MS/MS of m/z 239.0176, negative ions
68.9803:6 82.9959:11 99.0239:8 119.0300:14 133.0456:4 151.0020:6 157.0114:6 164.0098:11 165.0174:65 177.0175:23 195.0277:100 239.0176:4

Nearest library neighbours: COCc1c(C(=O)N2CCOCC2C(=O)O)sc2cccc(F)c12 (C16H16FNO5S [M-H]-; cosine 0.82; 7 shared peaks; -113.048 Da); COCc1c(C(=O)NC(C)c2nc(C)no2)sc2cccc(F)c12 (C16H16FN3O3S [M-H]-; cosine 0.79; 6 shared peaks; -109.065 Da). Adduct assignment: [M-H]-. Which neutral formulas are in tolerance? C12H2F2N4 (+0.5 ppm), C11H9FO3S (-3.2 ppm), C5H8F4O6 (-3.4 ppm), C9H3F3N4O (-4.2 ppm), C6H12N2O4S2 (+4.3 ppm); 12 CHNOPSFCl formulas within 5 ppm. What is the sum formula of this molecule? C11H9FO3S. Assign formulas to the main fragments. 195.0277 C10H8FOS-; 177.0175 C10H6FS-; 165.0174 C9H6FS-; 164.0098 C9H5FS-; 157.0114 C10H5S-; 151.0020 C8H4FS-. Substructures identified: carboxylic acid, methoxy, benzene ring, thiophene, aryl fluoride. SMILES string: COCc1c(C(=O)O)sc2cccc(F)c12. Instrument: Orbitrap ID-X, MSn scans merged into one pseudo-MS2. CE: NCE 15/20/40/60 merged.
